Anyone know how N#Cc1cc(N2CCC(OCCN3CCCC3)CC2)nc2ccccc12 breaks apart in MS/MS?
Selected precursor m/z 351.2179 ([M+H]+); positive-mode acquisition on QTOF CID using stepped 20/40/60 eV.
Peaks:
above 30% of base peak: 182.0722 / 236.1193 / 351.2189
5-30%: 98.0972 / 153.0453 / 208.0880
below 5%: 194.0720 / 207.0800
